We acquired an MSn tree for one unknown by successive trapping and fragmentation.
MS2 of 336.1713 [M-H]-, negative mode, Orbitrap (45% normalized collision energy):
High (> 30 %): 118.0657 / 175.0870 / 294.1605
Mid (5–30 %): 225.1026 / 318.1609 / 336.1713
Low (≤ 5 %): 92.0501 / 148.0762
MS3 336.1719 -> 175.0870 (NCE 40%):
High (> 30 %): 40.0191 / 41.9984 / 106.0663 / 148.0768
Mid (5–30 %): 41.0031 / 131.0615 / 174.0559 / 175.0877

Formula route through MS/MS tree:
C20H22N3O2- -(C10H11NO)-> C10H11N2O-
FORMULA	C20H23N3O2
SMILES	CC(=O)Nc1cc(C(=O)N2CCN(c3ccccc3)CC2)ccc1C
